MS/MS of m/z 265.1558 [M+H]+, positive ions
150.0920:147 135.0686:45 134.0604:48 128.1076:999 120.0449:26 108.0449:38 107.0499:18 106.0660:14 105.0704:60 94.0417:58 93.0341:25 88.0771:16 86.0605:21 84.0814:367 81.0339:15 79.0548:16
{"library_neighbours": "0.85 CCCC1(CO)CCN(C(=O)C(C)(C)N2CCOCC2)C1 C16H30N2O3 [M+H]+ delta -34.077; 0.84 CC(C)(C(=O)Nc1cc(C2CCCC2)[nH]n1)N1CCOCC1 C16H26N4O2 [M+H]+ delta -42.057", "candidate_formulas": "C13H25ClO3 (-2.6 ppm), C14H20N2O3 (+4.3 ppm), C8H21N6O2P (+8.2 ppm); 12 CHNOPSFCl formulas within 10 ppm", "formula": "C14H20N2O3", "fragments": "150.0920 C9H12NO+; 134.0604 C8H8NO+; 128.1076 C7H14NO+; 94.0417 C6H6O+; 84.0814 C5H10N+", "smiles": "C1COCCN1C(C)(C)C(=O)Nc1ccc(O)cc1", "name": "N-(4-hydroxyphenyl)-2-methyl-2-(morpholin-4-yl)propanamide", "instrument": "Bruker timsTOF Pro 2", "collision_energy": "60 eV"}
